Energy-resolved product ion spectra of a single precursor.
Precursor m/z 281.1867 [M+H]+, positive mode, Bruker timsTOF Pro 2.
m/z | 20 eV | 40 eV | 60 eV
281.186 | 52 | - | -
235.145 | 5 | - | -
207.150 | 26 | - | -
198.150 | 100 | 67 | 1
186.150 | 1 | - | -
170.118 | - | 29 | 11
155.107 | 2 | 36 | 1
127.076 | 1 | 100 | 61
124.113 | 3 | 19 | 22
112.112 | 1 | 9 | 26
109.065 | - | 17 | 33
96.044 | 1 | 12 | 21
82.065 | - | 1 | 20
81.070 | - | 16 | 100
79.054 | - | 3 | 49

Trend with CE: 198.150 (C11H20NO2+) dominant early, 81.070 (C6H9+) dominant late.
1. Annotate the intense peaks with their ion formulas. 207.150 C12H19N2O+, 198.150 C11H20NO2+, 170.118 C9H16NO2+, 155.107 C9H15O2+, 127.076 C7H11O2+, 124.113 C8H14N+, 112.112 C7H14N+, 109.065 C7H9O+
2. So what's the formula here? C15H24N2O3
3. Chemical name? ethyl 1-[(5-methyl-1,3-oxazol-2-yl)methyl]-3-(propan-2-yl)pyrrolidine-3-carboxylate
4. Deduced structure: CCOC(=O)C1(C(C)C)CCN(Cc2ncc(C)o2)C1
